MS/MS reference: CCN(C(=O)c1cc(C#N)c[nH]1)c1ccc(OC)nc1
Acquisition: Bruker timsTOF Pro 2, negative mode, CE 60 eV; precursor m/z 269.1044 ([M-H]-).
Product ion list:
{90.0226, 26} <C5H2N2->
{91.0302, 87} <C5H3N2->
{106.0174, 4}
{108.0323, 9}
{109.0169, 7}
{121.0407, 100} <C6H5N2O->
{135.0562, 4} <C7H7N2O->
{154.0410, 5}
